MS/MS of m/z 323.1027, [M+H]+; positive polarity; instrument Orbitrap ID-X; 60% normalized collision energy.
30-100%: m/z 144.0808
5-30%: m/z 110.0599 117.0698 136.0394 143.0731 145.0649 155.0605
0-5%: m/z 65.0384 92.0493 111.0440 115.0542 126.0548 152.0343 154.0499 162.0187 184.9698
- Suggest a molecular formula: C18H14N2O4
- Can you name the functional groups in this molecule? carboxylic acid, phenol, urea, benzene ring
- Which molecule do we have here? FzM1.8
- Identify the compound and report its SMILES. O=C(Nc1cc(O)cc(C(=O)O)c1)Nc1ccc2ccccc2c1
